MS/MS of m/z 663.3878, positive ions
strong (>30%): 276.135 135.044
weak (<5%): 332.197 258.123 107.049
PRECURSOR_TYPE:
[2M+H]+
Mass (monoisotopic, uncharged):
331.1896
Chemical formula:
C18H25N3O3
Major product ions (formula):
276.135 C14H18N3O3+, 135.044 C8H7O2+
Structure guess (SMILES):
O=C(OC(C)(C)C)c1ccc(CNc2nnc(C(C)(C)C)o2)cc1
Name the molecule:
tert-butyl 4-{[(5-tert-butyl-1,3,4-oxadiazol-2-yl)amino]methyl}benzoate
MS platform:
Bruker timsTOF Pro 2
Which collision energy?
60 eV
Collision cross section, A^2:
271.9
